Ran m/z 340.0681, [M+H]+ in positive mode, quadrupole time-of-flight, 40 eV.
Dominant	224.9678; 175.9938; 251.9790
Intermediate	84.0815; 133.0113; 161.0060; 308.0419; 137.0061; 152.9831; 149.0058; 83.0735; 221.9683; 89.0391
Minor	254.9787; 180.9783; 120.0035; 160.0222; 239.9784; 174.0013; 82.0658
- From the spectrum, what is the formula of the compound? C15H17NO4S2
- Compound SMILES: COC(=O)c1sc2ccccc2c1S(=O)(=O)N1CCCCC1
